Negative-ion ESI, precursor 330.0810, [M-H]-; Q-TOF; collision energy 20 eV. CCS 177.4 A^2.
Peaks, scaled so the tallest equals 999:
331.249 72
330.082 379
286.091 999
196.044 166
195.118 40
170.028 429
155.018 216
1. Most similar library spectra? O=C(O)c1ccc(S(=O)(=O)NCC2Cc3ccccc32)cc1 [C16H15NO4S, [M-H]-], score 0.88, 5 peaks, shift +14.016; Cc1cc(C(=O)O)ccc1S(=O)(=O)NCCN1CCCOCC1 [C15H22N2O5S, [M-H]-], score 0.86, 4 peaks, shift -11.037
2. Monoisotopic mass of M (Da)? 331.0878
3. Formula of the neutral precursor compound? C17H17NO4S
4. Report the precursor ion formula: C17H16NO4S-
5. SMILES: Cc1ccc(S(=O)(=O)NCC2Cc3ccccc32)cc1C(=O)O
